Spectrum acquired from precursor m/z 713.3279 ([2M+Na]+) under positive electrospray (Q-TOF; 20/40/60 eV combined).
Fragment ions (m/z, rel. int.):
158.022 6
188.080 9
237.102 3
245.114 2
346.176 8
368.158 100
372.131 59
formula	C18H23N3O4
fragments	368.158 C18H23N3NaO4+, 188.080 C8H11N3NaO+
groups	amide, methoxy, benzene ring, piperidine
smiles	COc1ccc(OC(C)C(=O)N2CCCC(c3nc(C)no3)C2)cc1
